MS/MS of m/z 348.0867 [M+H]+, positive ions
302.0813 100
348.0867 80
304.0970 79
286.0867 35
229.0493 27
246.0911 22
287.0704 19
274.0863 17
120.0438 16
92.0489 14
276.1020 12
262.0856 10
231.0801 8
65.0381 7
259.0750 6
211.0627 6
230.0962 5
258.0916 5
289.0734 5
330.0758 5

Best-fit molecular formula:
C20H13NO5
Identify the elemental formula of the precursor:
C20H14NO5+
Major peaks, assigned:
304.0970 C19H14NO3+; 302.0813 C19H12NO3+; 287.0704 C19H11O3+; 286.0867 C19H12NO2+; 229.0493 C13H9O4+
What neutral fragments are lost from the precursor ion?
CO2 (carbon dioxide) to 304.0970, CH2O2 (formic acid (or H2O + CO)) to 302.0813
Which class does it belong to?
1-benzopyrans
Functional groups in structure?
lactone; phenol; aniline nitrogen; benzene ring
Best-matching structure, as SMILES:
Nc1ccc2c(c1)C1(OC2=O)c2ccc(O)cc2Oc2cc(O)ccc21
What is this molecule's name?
6-Aminofluorescein
Which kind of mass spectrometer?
Orbitrap ID-X
CE:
NCE 60
